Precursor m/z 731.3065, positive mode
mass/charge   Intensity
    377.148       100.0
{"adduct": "[2M+Na]+", "neutral_mass": "354.1580", "formula": "C20H22N2O4", "fragments": "377.148 C20H22N2NaO4+", "instrument": "Bruker timsTOF Pro 2", "collision_energy": "60 eV", "ccs": "266.4"}
